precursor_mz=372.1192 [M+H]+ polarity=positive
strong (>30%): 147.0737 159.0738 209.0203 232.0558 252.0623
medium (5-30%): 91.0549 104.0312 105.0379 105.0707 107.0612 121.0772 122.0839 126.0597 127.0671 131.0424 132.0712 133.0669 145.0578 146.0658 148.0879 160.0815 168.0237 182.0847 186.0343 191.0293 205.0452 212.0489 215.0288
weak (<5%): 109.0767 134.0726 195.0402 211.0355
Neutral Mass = 371.1115
Candidate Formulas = C16H19F2N3O3S (+1.1 ppm), C19H21N3OS2 (-1.8 ppm), C9H20ClFN9O2P (-8.3 ppm); 113 CHNOPSFCl formulas within 10 ppm
Formula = C16H19F2N3O3S
Precursor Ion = C16H20F2N3O3S+
Groups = sulfonamide, benzene ring, morpholine, pyrazole
Smiles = Cc1nn(C)c(S(=O)(=O)N2CCOCC2c2ccccc2)c1C(F)F
Name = 4-{[4-(difluoromethyl)-1,3-dimethyl-1H-pyrazol-5-yl]sulfonyl}-3-phenylmorpholine
Instrument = Bruker timsTOF Pro 2
Collision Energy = 40 eV
Ccs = 172.1
